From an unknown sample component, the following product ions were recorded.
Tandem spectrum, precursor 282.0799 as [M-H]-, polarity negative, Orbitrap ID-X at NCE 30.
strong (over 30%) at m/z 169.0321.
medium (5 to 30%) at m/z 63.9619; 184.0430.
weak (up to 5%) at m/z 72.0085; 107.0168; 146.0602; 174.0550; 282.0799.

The [M-H]- assignment implies a neutral mass of 282.0799 + 1.0073 = 283.0872 Da.
Searched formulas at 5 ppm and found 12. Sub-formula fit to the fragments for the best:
C8H18ClN5O2S +0.7 ppm, 98%
C7H18N5O3PS +1.3 ppm, 100%
C13H17NO4S -2.3 ppm, 100%
C11H11F2N5O2 -3.2 ppm, 96%
C12H15FN3O2P -5.0 ppm, 96%
Coverage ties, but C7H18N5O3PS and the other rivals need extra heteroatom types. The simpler C13H17NO4S is right (-2.3 ppm; RDBE 6).
Observed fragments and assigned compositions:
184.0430 C8H10NO2S-, loss of C5H6O2
169.0321 C8H9O2S-, loss of C5H7NO2
72.0085 C2H2NO2-, loss of C11H14O2S
63.9619 O2S-, loss of C13H16NO2
The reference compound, C=CCC(NS(=O)(=O)c1ccccc1CC)C(=O)O, has the formula C13H17NO4S.
